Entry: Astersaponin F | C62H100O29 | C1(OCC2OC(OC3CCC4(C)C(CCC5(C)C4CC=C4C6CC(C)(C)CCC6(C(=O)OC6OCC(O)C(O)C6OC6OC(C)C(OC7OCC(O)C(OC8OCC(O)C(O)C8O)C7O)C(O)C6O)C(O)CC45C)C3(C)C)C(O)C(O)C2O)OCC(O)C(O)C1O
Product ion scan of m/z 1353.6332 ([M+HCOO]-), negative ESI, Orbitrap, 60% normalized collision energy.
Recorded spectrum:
71.0135=100.0 C3H3O2-
73.0291=43.5 C3H5O2-
85.0291=84.9 C4H5O2-
101.0242=40.4 C4H5O3-
113.0241=50.3 C5H5O3-
115.0398=26.6 C5H7O3-
131.0349=44.1 C5H7O4-
143.0350=30.1 C6H7O4-
